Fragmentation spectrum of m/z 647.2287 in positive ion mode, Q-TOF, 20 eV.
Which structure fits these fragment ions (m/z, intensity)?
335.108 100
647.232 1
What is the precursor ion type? [2M+Na]+. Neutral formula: C14H15F3N4O. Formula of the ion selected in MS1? C28H30F6N8NaO2+.
